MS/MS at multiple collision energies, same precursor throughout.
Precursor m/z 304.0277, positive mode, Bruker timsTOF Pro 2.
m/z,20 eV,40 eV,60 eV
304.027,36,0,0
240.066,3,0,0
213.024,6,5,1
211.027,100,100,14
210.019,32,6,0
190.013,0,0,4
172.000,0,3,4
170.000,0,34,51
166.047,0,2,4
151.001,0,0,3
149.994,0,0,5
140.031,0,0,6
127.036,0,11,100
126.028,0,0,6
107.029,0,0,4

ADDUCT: [M+H]+
FRAGMENTS: 210.019 C10H6F2NS+
FORMULA: C12H11F2NO2S2
SMILES: CCS(=O)(=O)Cc1nc(-c2c(F)cccc2F)cs1
